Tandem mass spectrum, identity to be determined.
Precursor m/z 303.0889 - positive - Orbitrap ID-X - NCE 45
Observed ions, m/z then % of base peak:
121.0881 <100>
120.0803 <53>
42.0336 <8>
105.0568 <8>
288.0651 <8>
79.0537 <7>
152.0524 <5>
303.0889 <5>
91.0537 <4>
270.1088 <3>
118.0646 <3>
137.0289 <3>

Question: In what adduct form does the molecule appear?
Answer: [M+H]+
Question: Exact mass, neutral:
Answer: 302.0813
Question: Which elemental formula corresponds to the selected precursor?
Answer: C12H14F3N4S+
Question: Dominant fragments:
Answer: 288.0651 C11H11F3N4S+, 120.0803 C8H10N+, 118.0646 C8H8N+, 91.0537 C7H7+, 79.0537 C6H7+, 42.0336 C2H4N+
Question: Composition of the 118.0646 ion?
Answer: C8H8N+
Question: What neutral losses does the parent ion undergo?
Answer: CH3 (a methyl radical) to 288.0651
Question: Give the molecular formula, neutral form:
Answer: C12H13F3N4S
Question: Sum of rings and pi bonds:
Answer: 7
Question: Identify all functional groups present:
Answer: aniline nitrogen; benzene ring; trifluoromethyl
Question: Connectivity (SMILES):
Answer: CN(C)c1cccc(-n2c(C(F)(F)F)nn(C)c2=S)c1
